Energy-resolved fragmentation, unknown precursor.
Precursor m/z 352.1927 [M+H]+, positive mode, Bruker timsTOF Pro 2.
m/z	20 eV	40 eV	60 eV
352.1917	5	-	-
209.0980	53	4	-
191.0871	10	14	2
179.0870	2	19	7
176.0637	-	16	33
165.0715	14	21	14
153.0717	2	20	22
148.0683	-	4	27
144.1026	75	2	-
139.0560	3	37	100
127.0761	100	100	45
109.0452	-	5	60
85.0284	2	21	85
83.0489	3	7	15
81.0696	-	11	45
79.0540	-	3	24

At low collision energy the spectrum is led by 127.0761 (C7H11O2+); at high energy, 139.0560 (C8H8FO+) takes over.
1. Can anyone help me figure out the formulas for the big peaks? 209.0980 C12H14FO2+, 191.0871 C12H12FO+, 179.0870 C11H12FO+, 176.0637 C11H9FO+, 165.0715 C10H10FO+, 153.0717 C9H10FO+, 148.0683 C10H9F+, 144.1026 C7H14NO2+
2. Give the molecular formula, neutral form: C19H26FNO4
3. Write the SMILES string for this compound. COc1cccc(C2(NC(=O)CCC3CCCO3)CCOCC2)c1F
4. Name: N-[4-(2-fluoro-3-methoxyphenyl)oxan-4-yl]-3-(oxolan-2-yl)propanamide
